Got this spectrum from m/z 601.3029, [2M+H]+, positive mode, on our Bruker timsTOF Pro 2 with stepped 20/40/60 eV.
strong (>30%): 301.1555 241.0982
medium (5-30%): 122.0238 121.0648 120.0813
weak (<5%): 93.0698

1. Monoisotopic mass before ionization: 300.1474
2. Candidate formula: C17H20N2O3
3. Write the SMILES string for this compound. c1cc(O)ncc1C(=O)NCc1ccc(COC(C)C)cc1
